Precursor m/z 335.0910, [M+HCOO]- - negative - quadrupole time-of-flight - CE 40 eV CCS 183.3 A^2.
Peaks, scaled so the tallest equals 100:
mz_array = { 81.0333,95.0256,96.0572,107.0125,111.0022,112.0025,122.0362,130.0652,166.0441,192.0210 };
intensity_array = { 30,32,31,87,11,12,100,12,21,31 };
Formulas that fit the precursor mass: C14H15ClN4O (-2.2 ppm), C15H10N6O (+4.1 ppm), C8H20Cl2N4O3 (+5.3 ppm), C10H10F4N6 (+8.6 ppm); 46 CHNOPSFCl formulas within 10 ppm. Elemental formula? C14H15ClN4O. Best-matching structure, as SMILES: Cn1cc(NC(=O)NC2(c3cccc(Cl)c3)CC2)cn1.
